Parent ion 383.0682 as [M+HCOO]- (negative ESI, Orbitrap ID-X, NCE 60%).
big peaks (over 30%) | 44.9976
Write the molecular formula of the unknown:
C15H16Cl2N4O
Which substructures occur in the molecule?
amide; benzene ring; pyrrolidine; aryl chloride
Inferred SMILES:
O=C(CCc1ccc(Cl)c(Cl)c1)N1CCC(n2ccnn2)C1
